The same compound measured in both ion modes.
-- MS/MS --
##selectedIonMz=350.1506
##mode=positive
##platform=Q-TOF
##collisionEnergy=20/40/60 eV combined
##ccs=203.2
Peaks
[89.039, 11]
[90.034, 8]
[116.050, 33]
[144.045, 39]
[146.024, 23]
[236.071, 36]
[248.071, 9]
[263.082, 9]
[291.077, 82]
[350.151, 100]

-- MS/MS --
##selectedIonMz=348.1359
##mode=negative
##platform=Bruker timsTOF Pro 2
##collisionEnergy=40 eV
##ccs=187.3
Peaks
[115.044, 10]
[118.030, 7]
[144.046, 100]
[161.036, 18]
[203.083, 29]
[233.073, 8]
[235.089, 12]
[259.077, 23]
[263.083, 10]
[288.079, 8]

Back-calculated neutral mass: 349.1433 from 350.1506 as [M+H]+, 349.1432 from 348.1359 as [M-H]-.
formula	C20H19N3O3
fragments	from the [M+H]+ precursor, 291.077 C17H11N2O3+; 236.071 C15H10NO2+; 146.024 C8H4NO2+; 144.045 C9H6NO+; 116.050 C8H6N+
smiles	CCCNC(=O)c1ccccc1NC(=O)c1ccc(-c2cnco2)cc1
